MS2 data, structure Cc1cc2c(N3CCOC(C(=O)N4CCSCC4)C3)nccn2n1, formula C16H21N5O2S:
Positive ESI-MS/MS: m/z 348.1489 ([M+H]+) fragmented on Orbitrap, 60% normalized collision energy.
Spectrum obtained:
68.0494: 0.05 (C4H6N+)
107.0603: 0.02 (C6H7N2+)
120.0556: 0.03 (C6H6N3+)
132.0557: 0.03 (C7H6N3+)
133.0634: 0.02 (C7H7N3+)
134.0712: 0.04 (C7H8N3+)
146.0712: 0.04 (C8H8N3+)
148.0868: 0.06
158.0712: 0.02 (C9H8N3+)
161.0822: 0.13 (C8H9N4+)
173.0823: 0.19 (C9H9N4+)
174.0902: 0.03
175.0979: 0.38 (C9H11N4+)
187.0979: 0.04 (C10H11N4+)
189.0771: 0.15 (C9H9N4O+)
189.1135: 0.14 (C10H13N4+)
199.0980: 0.03 (C11H11N4+)
217.1085: 1.00 (C11H13N4O+)
